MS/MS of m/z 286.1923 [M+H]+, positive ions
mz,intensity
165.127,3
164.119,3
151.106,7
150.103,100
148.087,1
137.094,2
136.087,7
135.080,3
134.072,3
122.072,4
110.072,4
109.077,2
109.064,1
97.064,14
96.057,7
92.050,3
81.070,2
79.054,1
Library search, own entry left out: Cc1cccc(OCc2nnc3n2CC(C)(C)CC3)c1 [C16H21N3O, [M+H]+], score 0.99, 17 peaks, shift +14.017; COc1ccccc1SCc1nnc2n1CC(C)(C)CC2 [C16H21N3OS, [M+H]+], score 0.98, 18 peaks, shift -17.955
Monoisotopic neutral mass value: 285.1841
Determine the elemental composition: C17H23N3O
Structure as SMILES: Cc1ccc(C)c(OCc2nnc3n2CC(C)(C)CC3)c1
Any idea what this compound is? 3-[(2,5-dimethylphenoxy)methyl]-6,6-dimethyl-5H,6H,7H,8H-[1,2,4]triazolo[4,3-a]pyridine
Instrument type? Bruker timsTOF Pro 2
Collision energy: 60 eV
CCS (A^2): 171.9
